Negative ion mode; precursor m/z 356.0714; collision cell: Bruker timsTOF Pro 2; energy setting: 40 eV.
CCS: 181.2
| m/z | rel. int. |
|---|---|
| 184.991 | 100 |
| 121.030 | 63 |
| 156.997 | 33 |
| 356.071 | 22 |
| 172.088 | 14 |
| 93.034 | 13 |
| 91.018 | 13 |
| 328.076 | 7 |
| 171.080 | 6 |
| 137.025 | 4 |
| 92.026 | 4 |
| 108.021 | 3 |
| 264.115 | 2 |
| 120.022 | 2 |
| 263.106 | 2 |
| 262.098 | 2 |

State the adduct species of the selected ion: [M-H]-
Elemental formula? C17H15N3O4S
Note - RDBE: 12
Which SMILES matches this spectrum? n1(-c2ccc(C)c(NS(=O)(=O)c3ccc4c(c3)OCO4)c2)cccn1
